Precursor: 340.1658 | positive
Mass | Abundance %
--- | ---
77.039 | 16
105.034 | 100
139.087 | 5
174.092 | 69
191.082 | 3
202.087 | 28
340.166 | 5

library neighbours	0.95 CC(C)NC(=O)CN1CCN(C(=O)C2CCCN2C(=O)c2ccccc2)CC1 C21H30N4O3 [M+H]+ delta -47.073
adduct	[M+H]+
neutral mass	339.1583
candidate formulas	C19H21N3O3 (+0.7 ppm), C17H23F2N3S (+1.3 ppm), C15H17N9O (+8.6 ppm), C16H31Cl2NS (+9.1 ppm); 46 CHNOPSFCl formulas within 10 ppm
formula	C19H21N3O3
fragments	202.087 C12H12NO2+, 174.092 C11H12NO+, 139.087 C7H11N2O+, 105.034 C7H5O+, 77.039 C6H5+
diagnostic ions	105.034 = benzoyl, 77.039 = phenyl
smiles	COc1ccnc(N(C)C(=O)C2CCCN2C(=O)c2ccccc2)c1
instrument	Bruker timsTOF Pro 2
collision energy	20/40/60 eV combined
ccs	181.8
